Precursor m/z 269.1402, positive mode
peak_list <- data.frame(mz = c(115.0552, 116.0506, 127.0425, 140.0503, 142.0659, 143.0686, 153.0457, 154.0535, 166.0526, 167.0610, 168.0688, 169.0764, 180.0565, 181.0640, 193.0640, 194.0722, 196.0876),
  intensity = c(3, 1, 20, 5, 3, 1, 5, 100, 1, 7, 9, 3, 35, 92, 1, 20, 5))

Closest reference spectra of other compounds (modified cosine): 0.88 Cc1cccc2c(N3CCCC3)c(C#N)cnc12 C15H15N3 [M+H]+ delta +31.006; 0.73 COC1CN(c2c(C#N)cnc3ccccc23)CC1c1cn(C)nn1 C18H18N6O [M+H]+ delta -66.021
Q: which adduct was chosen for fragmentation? [M+H]+
Which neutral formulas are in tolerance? C15H16N4O (+1.9 ppm), C15H24S2 (+3.7 ppm), C11H24O5S (-5.7 ppm), C14H20O5 (+6.9 ppm), C10H22FN2O3P (-8.5 ppm); 17 CHNOPSFCl formulas within 10 ppm
What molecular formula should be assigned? C15H16N4O
Resolved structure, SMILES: c1nc2c(C)cccc2c(NCC(=O)N(C)C)c1C#N
Instrument: Bruker timsTOF Pro 2
CE: 60 eV
Collision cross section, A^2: 163.6
